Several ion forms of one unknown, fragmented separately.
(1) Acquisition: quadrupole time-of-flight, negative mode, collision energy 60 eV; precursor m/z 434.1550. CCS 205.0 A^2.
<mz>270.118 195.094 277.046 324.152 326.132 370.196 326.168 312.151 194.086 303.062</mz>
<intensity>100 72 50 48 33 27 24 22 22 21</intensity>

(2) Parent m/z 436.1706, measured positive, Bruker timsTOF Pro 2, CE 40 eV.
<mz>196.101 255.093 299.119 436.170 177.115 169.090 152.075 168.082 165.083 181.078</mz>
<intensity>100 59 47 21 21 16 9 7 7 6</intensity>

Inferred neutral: 435.1623 from 434.1550 as [M-H]-; 435.1633 from 436.1706 as [M+H]+
FORMULA: C21H26FN3O4S
FRAGMENTS: from the [M+H]+ precursor, 181.078 C9H10FN2O+, 177.115 C11H15NO+, 168.082 C9H11FNO+, 165.083 C9H10FN2+
SMILES: CCN(CC)C(=O)c1ccc(S(=O)(=O)Nc2cc(F)cc(N3CCOCC3)c2)cc1
